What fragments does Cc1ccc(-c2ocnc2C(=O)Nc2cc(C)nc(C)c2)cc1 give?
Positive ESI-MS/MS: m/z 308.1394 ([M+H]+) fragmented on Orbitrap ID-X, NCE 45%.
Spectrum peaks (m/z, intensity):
	'103.0543': 0.035
	'105.0697': 0.024
	'107.0730': 0.065
	'119.0491': 0.088
	'122.0840': 0.036
	'123.0917': 0.184
	'124.0757': 0.934
	'130.0651': 0.281
	'135.0919': 0.040
	'149.0710': 1.000
	'158.0602': 0.069
	'160.0758': 0.083
	'161.0943': 0.024
	'176.0708': 0.333
	'186.0551': 0.155
	'251.1418': 0.092
	'252.1502': 0.063
	'280.1448': 0.024
	'308.1401': 0.072
